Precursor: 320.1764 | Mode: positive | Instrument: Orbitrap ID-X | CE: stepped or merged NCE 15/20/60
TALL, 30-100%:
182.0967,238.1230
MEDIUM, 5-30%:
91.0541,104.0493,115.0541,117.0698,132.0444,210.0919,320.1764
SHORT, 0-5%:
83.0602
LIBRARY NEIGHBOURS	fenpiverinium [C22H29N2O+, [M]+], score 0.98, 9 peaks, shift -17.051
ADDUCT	[M+H]+
CANDIDATE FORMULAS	C8H24F2N7O2P (-1.9 ppm), C20H21N3O (+2.1 ppm), C12H25N5O3S (+4.1 ppm); 13 CHNOPSFCl formulas within 5 ppm
FORMULA	C20H21N3O
RDBE	12
GROUPS	amide; benzene ring; imidazole
SMILES	Cc1nccn1CCC(C(N)=O)(c1ccccc1)c1ccccc1
NAME	Imidafenacin
